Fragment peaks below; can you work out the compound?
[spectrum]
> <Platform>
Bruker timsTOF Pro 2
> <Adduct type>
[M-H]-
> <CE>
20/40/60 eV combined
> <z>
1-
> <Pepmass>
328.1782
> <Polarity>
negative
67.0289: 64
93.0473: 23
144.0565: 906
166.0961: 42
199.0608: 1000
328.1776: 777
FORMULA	C17H23N5O2
GROUPS	urea, pyridine, pyrazole
SMILES	CCN(CC1CCOC1)C(=O)NCc1ccnc(-n2cccn2)c1
